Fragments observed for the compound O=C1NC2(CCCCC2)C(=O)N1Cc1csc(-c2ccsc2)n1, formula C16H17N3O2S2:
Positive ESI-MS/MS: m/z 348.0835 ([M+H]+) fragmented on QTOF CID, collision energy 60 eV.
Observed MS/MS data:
peak 70.995 I=1000
peak 79.054 I=27 "C6H7+"
peak 81.070 I=95 "C6H9+"
peak 98.097 I=178 "C6H12N+"
peak 109.011 I=29
peak 110.006 I=845
peak 110.097 I=34 "C7H12N+"
peak 112.002 I=36
peak 136.022 I=61
peak 152.983 I=168
peak 179.994 I=856 "C8H6NS2+"
peak 181.990 I=104
